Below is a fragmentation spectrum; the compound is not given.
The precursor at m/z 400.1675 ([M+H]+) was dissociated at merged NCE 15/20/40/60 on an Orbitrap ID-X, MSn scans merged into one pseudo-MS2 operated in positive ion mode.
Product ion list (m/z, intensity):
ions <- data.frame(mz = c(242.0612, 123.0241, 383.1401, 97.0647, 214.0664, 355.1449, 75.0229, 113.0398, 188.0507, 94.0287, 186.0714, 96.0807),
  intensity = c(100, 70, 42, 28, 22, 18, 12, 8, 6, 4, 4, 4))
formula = C21H22FN3O4
groups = amide; benzene ring; aryl fluoride
smiles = NC(=O)C1(CNC(=O)c2cccc(NC(=O)c3ccc(F)cc3)c2)CCOCC1
